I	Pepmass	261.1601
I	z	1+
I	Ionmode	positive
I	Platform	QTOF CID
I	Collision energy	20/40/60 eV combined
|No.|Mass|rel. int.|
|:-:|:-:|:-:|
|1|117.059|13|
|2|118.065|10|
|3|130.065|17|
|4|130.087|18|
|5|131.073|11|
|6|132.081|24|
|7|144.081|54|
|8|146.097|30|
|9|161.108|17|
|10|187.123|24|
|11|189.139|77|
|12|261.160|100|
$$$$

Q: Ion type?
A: [M+H]+
Q: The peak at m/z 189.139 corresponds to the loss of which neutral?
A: C3H4O2
Q: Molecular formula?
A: C15H20N2O2
Q: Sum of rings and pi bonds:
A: 7
Q: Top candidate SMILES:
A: CC(O)C(=O)N1CCCN2c3ccccc3CC2C1
Q: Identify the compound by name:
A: (2R)-1-{1H,2H,3H,4H,5H,11H,11aH-[1,4]diazepino[1,2-a]indol-2-yl}-2-hydroxypropan-1-one
